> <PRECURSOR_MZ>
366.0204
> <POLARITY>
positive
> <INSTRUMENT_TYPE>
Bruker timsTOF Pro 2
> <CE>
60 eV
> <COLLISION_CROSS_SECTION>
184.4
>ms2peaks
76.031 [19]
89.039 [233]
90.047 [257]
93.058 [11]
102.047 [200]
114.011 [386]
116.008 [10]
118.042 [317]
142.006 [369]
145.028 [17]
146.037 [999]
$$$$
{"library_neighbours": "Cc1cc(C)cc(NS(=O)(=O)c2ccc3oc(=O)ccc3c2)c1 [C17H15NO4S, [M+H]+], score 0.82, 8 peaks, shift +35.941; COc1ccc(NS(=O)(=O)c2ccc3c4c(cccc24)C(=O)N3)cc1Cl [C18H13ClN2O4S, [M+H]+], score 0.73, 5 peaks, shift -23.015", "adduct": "[M+H]+", "formula": "C16H12ClNO5S", "fragments": "142.006 C6H5ClNO+; 114.011 C5H5ClN+; 90.047 C7H6+", "rdbe": "11", "groups": "methoxy, aniline nitrogen, sulfonamide, benzene ring, aryl chloride", "smiles": "COc1ccc(Cl)cc1NS(=O)(=O)c1ccc2oc(=O)ccc2c1", "name": "N-(5-chloro-2-methoxyphenyl)-2-oxo-2H-chromene-6-sulfonamide"}
